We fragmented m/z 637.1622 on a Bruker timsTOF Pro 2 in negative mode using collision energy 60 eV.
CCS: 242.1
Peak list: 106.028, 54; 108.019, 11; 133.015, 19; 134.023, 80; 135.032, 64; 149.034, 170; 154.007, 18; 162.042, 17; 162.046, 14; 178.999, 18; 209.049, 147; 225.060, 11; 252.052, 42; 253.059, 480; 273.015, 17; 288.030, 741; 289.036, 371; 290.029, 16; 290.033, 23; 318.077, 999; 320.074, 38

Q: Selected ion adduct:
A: [2M-H]-
Q: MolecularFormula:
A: C14H14ClN5O2
Q: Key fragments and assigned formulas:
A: 288.030 C12H7ClN5O2-; 135.032 C5H3N4O-
Q: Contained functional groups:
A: benzene ring; pyrazole; pyrimidine; aryl chloride
Q: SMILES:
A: CCOc1ccc(CNc2nc(=O)c3cn[nH]c3[nH]2)cc1Cl
Q: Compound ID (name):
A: 6-{[(3-chloro-4-ethoxyphenyl)methyl]amino}-1H,4H,7H-pyrazolo[3,4-d]pyrimidin-4-one
